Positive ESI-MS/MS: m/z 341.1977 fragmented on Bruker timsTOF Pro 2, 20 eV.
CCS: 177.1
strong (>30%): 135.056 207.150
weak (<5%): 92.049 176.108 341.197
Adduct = [M+H]+
Formula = C19H24N4O2
Name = 3-[(4-ethyl-3,4-dihydro-2H-1,4-benzoxazin-2-yl)methyl]-3-methyl-1-[(pyridin-2-yl)methyl]urea
Smiles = CCN1CC(CN(C)C(=O)NCc2ccccn2)Oc2ccccc21
